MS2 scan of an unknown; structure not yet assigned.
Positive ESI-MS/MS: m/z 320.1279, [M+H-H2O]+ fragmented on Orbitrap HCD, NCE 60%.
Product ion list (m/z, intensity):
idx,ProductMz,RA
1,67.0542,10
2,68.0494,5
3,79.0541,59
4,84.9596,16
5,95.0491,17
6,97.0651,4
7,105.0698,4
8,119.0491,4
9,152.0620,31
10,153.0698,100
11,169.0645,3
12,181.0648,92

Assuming [M+H-H2O]+, what neutral mass results? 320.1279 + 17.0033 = 337.1312 Da.
With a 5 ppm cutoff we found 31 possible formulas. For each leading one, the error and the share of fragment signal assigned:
C10H17F2N7O4 +0.5 ppm, 95%
C20H19NO4 -0.7 ppm, 95%
C15H20ClN5O2 +1.9 ppm, 95%
C14H20N5O3P +2.4 ppm, 95%
C13H19N7O2S -2.7 ppm, 95%
Result: C20H19NO4 (-0.7 ppm, RDBE 12). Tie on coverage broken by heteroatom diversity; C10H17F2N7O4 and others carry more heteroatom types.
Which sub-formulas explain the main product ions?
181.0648 C13H9O+, loss of C7H9NO2
169.0645 C12H9O+, loss of C8H9NO2
153.0698 C12H9+, loss of C8H9NO3
152.0620 C12H8+, loss of C8H10NO3
97.0651 C6H9O+, loss of C14H9NO2
95.0491 C6H7O+, loss of C14H11NO2
79.0541 C6H7+, loss of C14H11NO3
68.0494 C4H6N+, loss of C16H12O3
67.0542 C5H7+, loss of C15H11NO3
Portions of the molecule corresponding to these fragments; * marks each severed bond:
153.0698 *c1ccccc1-c1ccccc1*
152.0620 *c1ccccc1-c1ccccc1*
97.0651 *C1CC2CCC1O2
95.0491 *C1CC2CCC1O2
With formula C20H19NO4, the structure that explains the spectrum is c1(-c2ccccc2C(=O)O)ccccc1C(=O)NC1CC2CCC1O2.
